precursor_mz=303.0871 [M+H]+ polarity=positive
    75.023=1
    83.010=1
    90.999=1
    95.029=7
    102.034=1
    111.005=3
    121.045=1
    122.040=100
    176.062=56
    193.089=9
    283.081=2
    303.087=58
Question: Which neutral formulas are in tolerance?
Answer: C12H11ClN8 (+1.0 ppm), C12H10F4N4O (+2.5 ppm), C14H19FO2S2 (-4.1 ppm), C7H13F3N6O2S (+8.4 ppm); 56 CHNOPSFCl formulas within 10 ppm
Question: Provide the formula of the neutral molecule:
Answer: C12H10F4N4O
Question: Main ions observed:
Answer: 193.089 C9H10FN4+, 176.062 C9H7FN3+, 95.029 C6H4F+
Question: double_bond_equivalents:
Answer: 8
Question: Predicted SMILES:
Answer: O=C(CC(F)(F)F)NCc1nc(-c2ccc(F)cc2)n[nH]1
Question: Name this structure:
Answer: 3,3,3-trifluoro-N-{[3-(4-fluorophenyl)-1H-1,2,4-triazol-5-yl]methyl}propanamide
Question: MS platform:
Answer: Bruker timsTOF Pro 2
Question: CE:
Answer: stepped 20/40/60 eV
Question: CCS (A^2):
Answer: 162.8
